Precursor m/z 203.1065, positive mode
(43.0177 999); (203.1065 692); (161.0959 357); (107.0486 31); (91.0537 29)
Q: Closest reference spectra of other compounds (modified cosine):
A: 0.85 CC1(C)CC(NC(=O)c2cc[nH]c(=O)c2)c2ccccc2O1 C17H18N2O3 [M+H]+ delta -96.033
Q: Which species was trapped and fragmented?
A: [M+H]+
Q: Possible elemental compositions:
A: C13H14O2 (-0.8 ppm), C8H15ClN4 (+3.5 ppm), C6H14N6S (-4.2 ppm)
Q: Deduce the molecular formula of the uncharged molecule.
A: C13H14O2
Q: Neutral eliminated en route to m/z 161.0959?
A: C2H2O
Q: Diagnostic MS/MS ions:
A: 91.0537 = benzyl/tropylium
Q: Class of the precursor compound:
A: Benzopyrans
Q: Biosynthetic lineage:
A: Terpenoids / Meroterpenoids / Merohemiterpenoids
Q: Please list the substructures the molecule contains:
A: ketone; benzene ring
Q: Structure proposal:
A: CC(=O)c1ccc2c(c1)C=CC(C)(C)O2
Q: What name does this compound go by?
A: Demethoxyencecalin
Q: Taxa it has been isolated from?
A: Tithonia diversifolia, Calea triantha, Calea hispida and others
Q: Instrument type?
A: Orbitrap ID-X
Q: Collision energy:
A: merged NCE 20/30/60
